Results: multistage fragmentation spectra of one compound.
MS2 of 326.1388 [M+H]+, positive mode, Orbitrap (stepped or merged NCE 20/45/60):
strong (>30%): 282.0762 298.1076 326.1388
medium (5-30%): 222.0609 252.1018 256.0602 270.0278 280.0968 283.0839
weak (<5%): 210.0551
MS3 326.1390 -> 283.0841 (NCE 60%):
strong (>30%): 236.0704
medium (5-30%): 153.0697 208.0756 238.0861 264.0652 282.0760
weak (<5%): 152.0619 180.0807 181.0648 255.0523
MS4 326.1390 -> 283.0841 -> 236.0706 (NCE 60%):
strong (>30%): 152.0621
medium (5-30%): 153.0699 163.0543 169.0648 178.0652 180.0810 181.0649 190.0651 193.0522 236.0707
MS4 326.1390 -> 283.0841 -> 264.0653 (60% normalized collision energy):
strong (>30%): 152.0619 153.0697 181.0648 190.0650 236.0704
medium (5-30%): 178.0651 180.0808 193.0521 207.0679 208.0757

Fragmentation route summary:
C19H20NO4+ -(C3H7)-> C16H13NO4+ -(CH3O2)-> C15H10NO2+
C19H20NO4+ -(C3H7)-> C16H13NO4+ -(H3O)-> C16H10NO3+
Q: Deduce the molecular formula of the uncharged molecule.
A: C19H19NO4
Q: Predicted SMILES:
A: CCOC(=O)c1cc2c(=O)c3cc(C(C)C)ccc3oc2nc1C
